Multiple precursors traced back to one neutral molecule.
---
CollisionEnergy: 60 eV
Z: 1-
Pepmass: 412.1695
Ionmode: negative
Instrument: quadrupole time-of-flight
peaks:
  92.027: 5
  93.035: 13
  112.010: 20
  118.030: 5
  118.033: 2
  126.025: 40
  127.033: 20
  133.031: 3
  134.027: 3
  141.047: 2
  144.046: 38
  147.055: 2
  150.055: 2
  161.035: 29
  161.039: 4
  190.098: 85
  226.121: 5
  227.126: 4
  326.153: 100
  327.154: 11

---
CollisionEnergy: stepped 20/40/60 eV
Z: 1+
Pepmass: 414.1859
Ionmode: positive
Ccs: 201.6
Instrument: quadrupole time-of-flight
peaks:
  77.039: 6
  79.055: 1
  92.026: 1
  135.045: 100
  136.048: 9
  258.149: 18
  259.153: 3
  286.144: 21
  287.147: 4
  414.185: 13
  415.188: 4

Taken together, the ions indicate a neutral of 413.1768 from 412.1695 as [M-H]-, 413.1786 from 414.1859 as [M+H]+.
1. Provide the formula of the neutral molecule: C22H27N3O3S
2. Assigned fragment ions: from the [M+H]+ precursor, 286.144 C17H20NO3+; 258.149 C16H20NO2+; 135.045 C8H7O2+; 77.039 C6H5+
3. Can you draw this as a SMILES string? COc1ccccc1C(=O)N1C(C(=O)Nc2nc(C)c(C)s2)CC2CCCCC21
